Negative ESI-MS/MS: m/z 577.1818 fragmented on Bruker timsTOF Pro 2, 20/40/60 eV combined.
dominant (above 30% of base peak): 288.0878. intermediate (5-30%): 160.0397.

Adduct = [2M-H]-
Formula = C15H15NO5
Fragments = 288.0878 C15H14NO5-; 160.0397 C9H6NO2-
Smiles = O=C(c1coc2ccccc12)N1CCC(O)(C(=O)O)CC1
